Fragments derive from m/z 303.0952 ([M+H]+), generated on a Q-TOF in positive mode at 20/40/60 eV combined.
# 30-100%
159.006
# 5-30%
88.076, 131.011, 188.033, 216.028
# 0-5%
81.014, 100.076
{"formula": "C13H13F3N2O3", "rdbe": "7", "groups": "amide, benzene ring, morpholine, aryl fluoride", "smiles": "O=C(NCC(=O)N1CCOCC1)c1ccc(F)c(F)c1F"}
